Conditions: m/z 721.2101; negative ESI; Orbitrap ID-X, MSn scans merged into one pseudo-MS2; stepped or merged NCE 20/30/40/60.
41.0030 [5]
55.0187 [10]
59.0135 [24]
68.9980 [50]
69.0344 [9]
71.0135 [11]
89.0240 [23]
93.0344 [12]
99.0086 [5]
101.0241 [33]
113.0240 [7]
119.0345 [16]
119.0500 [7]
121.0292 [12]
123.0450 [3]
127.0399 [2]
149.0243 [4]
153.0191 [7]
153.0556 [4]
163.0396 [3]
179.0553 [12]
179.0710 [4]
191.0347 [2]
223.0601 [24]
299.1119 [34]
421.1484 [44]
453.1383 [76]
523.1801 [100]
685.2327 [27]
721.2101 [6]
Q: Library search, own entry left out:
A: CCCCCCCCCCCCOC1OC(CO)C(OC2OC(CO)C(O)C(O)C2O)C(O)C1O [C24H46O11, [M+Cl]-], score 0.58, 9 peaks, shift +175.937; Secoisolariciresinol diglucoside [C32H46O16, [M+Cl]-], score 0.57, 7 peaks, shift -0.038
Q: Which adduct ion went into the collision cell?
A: [M+Cl]-
Q: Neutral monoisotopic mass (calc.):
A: 686.2422
Q: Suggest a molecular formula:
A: C31H42O17
Q: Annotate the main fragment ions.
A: 299.1119 C14H19O7-; 101.0241 C4H5O3-; 68.9980 C3HO2-
Q: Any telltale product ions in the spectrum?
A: 59.0135 = acetate or sugar cross-ring ion
Q: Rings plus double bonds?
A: 11
Q: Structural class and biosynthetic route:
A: Terpenoids; Monoterpenoids
Q: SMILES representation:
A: O=C(OC)C1=COC(OC2OC(CO)C(O)C(O)C2O)C(=CC)C1CC(=O)OCC1OC(OCCc2ccc(O)cc2)C(O)C(O)C1O
Q: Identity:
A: Nuezhenide
